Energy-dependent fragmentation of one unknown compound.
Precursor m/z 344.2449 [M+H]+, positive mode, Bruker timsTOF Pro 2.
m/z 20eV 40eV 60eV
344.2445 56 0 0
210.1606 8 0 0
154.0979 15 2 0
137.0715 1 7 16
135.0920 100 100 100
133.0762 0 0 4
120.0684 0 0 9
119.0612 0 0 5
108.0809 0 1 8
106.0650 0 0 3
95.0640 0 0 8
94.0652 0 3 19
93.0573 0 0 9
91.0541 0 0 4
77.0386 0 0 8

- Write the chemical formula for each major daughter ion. 154.0979 C7H12N3O+, 137.0715 C7H9N2O+, 135.0920 C8H11N2+, 94.0652 C6H8N+
- Molecular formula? C19H29N5O
- Structure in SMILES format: CC(C)c1cc(C(=O)NC2CCCc3c2cnn3C)nn1C(C)(C)C
